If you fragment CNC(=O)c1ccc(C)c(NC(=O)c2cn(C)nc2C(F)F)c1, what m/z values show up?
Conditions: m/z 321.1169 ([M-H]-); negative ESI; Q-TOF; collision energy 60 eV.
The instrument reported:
132.0452:9%
131.0425:3%
111.0358:7%
91.0305:100%
Collision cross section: 178.9
